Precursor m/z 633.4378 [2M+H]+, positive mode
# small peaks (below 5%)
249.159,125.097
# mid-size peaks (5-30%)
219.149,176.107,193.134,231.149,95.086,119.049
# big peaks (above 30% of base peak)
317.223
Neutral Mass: 316.2151
Formula: C19H28N2O2
Smiles: CCCNC(=O)c1cccc(CNC2CCOC3(CCC3)C2)c1
Instrument: Bruker timsTOF Pro 2
Collision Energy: stepped 20/40/60 eV
Ccs: 255.5
